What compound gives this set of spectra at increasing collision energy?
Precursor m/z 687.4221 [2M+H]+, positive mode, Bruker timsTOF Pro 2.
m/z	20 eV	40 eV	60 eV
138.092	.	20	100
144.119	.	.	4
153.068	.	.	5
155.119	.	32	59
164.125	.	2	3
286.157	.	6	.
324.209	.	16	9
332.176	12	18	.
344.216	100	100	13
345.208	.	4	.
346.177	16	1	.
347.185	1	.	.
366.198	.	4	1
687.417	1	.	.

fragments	155.119 C8H15N2O+; 138.092 C8H12NO+
formula	C17H27F2N3O2
name	1-[1-(4,4-difluorocyclohexyl)ethyl]-3-(3-oxo-octahydroindolizin-1-yl)urea
smiles	CC(NC(=O)NC1CC(=O)N2CCCCC12)C1CCC(F)(F)CC1
